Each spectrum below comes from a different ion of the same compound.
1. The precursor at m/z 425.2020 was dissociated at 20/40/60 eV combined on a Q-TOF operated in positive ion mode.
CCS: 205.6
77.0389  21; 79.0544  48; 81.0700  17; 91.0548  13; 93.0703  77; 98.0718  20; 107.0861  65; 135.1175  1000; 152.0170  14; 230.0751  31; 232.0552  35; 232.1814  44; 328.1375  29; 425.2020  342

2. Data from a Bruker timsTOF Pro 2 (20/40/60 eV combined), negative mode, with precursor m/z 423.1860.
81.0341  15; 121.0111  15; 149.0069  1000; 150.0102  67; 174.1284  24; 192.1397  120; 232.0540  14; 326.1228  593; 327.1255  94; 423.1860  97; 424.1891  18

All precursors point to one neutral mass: 424.1947 from 425.2020 as [M+H]+, 424.1933 from 423.1860 as [M-H]-.
1. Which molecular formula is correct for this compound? C23H28N4O2S
2. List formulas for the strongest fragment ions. from the [M-H]- precursor, 326.1228 C19H20NO2S-, 192.1397 C12H18NO-, 149.0069 C8H5OS-
3. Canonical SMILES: Cn1ccc(NC(=O)c2ccccc2SCC(=O)NC23CC4CC(CC(C4)C2)C3)n1
